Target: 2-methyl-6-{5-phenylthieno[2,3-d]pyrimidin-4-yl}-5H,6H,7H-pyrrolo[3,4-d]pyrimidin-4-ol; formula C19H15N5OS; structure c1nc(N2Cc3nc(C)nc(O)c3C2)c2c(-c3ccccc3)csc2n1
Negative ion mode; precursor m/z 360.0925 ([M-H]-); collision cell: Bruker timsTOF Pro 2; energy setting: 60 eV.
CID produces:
| mz | INTENSITY | assignment |
| ----- | ----- | ----- |
| 230.0759 | 5 |  |
| 224.0287 | 21 | C12H6N3S- |
| 184.0229 | 100 |  |
| 183.0194 | 8 |  |
| 148.0525 | 85 | C7H6N3O- |
| 121.0425 | 7 |  |
| 120.0548 | 6 |  |
| 105.0444 | 6 |  |
CCS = 187.3
